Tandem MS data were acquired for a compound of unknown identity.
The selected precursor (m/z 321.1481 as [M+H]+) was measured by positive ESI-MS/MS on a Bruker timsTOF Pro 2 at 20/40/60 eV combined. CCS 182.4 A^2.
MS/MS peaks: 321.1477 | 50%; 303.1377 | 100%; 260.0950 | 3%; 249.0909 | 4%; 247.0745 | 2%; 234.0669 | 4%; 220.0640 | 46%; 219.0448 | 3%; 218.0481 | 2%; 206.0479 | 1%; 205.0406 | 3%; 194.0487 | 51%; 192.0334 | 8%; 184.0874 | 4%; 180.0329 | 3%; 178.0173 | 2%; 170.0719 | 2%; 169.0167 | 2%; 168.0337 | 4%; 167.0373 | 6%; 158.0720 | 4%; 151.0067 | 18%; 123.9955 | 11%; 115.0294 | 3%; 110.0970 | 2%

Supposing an [M+H]+ ion, M works out to 321.1481 - 1.0073 = 320.1408 Da.
46 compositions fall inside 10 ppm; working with C16H21ClN4O (+1.4 ppm; RDBE 8).
Reading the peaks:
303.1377 C16H20ClN4+, loss of water (H2O)
220.0640 C11H11ClN3+, loss of C5H11NO
194.0487 C9H9ClN3+, loss of C7H13NO
151.0067 C7H4ClN2+, loss of C9H18N2O
123.9955 C6H3ClN+, loss of C10H19N3O
Identified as Cc1nc(N2CCN(CC(O)C3CC3)CC2)c(Cl)cc1C#N (molecular formula C16H21ClN4O).
Any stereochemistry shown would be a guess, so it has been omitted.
